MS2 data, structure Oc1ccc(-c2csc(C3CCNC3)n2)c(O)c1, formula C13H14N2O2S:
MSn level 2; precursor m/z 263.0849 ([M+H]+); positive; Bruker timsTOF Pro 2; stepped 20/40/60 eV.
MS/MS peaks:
{"ms2": {"123.045": 11, "134.037": 19, "165.001": 10, "167.017": 12, "194.028": [15, "C9H8NO2S+"], "220.043": [13, "C11H10NO2S+"], "234.058": [75, "C12H12NO2S+"], "263.085": [100, "C13H15N2O2S+"]}}
CCS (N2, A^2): 159.1
